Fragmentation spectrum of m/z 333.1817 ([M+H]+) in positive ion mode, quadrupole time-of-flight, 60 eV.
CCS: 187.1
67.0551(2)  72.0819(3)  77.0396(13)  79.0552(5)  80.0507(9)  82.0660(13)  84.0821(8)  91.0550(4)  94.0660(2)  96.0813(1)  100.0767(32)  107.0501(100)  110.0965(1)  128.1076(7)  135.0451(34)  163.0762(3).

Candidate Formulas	C18H24N2O4 (+2.5 ppm), C19H25FN2S (+6.5 ppm), C13H22F2N6O2 (-8.4 ppm); 36 CHNOPSFCl formulas within 10 ppm
Formula	C18H24N2O4
Groups	ester, urea, benzene ring, morpholine
Smiles	CCOC(=O)c1ccc(CNC(=O)N2CCOC3(CCC3)C2)cc1
Name	ethyl 4-[({5-oxa-8-azaspiro[3.5]nonane-8-carbonyl}amino)methyl]benzoate
